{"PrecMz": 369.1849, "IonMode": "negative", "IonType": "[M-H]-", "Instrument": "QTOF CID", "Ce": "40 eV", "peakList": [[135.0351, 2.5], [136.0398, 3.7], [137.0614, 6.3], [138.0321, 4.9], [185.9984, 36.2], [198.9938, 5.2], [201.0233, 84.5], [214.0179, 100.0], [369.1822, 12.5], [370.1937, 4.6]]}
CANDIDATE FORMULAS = C18H30N2O4S (-1.2 ppm), C18H28ClFN4O (-3.8 ppm), C19H28F2N2OS (+8.5 ppm); 59 CHNOPSFCl formulas within 10 ppm
FORMULA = C18H30N2O4S
FRAGMENTS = 214.0179 C8H8NO4S-, 201.0233 C8H9O4S-, 198.9938 C7H5NO4S-, 185.9984 C7H6O4S-, 137.0614 C8H9O2-
SMILES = O=S(=O)(NCC1(N(C)C)CCCC(C)C1)c1ccc(OC)c(OC)c1
NAME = N-{[1-(dimethylamino)-3-methylcyclohexyl]methyl}-3,4-dimethoxybenzene-1-sulfonamide
